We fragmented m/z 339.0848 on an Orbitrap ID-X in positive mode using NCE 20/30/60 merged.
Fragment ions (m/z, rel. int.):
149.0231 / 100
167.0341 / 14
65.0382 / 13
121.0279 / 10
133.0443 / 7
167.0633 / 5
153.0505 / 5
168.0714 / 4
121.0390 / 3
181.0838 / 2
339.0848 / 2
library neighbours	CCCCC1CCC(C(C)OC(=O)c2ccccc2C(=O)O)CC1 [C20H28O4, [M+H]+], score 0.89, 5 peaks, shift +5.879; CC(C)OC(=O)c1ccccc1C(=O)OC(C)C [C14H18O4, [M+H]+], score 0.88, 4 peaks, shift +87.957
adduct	[M+H]+
neutral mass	338.0766
formula	C17H13F3O4
precursor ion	C17H14F3O4+
fragments	149.0231 C8H5O3+; 133.0443 C9H6F+; 121.0279 C7H5O2+
smiles	CC(OC(=O)c1ccccc1C(=O)O)c1ccccc1C(F)(F)F
name	2-((1-(2-(trifluoromethyl)phenyl)ethoxy)carbonyl)benzoic acid
